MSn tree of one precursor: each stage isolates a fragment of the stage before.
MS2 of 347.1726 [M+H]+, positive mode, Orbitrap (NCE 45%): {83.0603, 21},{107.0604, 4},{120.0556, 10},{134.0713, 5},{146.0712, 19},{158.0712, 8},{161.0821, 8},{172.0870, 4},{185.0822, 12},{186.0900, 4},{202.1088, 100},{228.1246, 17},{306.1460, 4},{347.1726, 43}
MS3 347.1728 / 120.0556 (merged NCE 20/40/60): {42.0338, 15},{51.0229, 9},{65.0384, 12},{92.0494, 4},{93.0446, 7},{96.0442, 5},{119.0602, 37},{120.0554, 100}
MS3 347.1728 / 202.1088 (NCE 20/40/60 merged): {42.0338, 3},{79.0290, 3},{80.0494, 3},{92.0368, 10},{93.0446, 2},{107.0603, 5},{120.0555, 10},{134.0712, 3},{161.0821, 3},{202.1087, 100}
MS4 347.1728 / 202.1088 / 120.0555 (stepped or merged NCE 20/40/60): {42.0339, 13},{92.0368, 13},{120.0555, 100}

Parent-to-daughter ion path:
C18H19N8+, minus C12H13N5 gives C6H6N3+
C18H19N8+, minus C8H7N3 gives C10H12N5+, minus C4H6N2 gives C6H6N3+
FORMULA: C18H18N8
SMILES: Cc1ccn(-c2ccc(N3CCN(c4cccnc4C#N)CC3)nn2)n1
